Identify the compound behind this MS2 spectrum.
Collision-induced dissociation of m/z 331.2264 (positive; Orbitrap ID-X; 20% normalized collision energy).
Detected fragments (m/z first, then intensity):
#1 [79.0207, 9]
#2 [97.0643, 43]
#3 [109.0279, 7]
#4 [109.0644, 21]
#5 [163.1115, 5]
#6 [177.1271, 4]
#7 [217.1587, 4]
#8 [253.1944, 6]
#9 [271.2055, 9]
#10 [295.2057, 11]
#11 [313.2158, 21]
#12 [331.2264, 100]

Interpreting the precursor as [M+H]+ gives M = 331.2264 - 1.0073, i.e. 330.2191 Da.
Neutral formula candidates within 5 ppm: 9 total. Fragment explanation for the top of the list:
C21H30O3 -1.1 ppm, 86%
C16H31ClN4O +1.5 ppm, 68%
C15H31N4O2P +2.0 ppm, 68%
C14H27FN6O2 +3.5 ppm, 70%
The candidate C21H30O3 wins on explained fragment intensity; error -1.1 ppm, RDBE 7.
Here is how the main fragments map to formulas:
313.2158 C21H29O2+, loss of water (H2O)
295.2057 C21H27O+, loss of two waters (H4O2)
271.2055 C19H27O+, loss of C2H4O2
253.1944 C19H25+, loss of C2H6O3
109.0644 C7H9O+, loss of C14H22O2
109.0279 C6H5O2+, loss of C15H26O
97.0643 C6H9O+, loss of C15H22O2
Observed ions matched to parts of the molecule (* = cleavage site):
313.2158 *C1(C(C)=O)CCC2C3CCC4=CC(=O)CCC4(C)C3CCC21C
271.2055 *C1(*)CCC2C3CCC4=CC(=O)CCC4(C)C3CCC21C
109.0644 *C1=CC(=O)CCC1(*)C
The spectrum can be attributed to hydroxyprogesterone, C21H30O3, CC(=O)C1(O)CCC2C3CCC4=CC(=O)CCC4(C)C3CCC21C.
NP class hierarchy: Terpenoids > Steroids > Pregnane steroids
Which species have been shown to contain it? Homo sapiens
